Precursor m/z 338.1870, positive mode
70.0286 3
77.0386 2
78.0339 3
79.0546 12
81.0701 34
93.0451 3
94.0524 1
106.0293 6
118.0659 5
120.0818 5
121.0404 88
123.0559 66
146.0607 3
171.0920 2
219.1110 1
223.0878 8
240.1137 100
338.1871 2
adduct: [M+H]+
formula: C20H23N3O2
precursor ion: C20H24N3O2+
fragments: 240.1137 C14H14N3O+, 123.0559 C6H7N2O+, 121.0404 C6H5N2O+
groups: amide, alcohol, benzene ring, pyridine
smiles: C(=O)(c1ccc(NC2CCC(O)CC2)nc1)N1CCc2ccccc21
instrument: Bruker timsTOF Pro 2
collision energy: 40 eV
ccs: 192.5
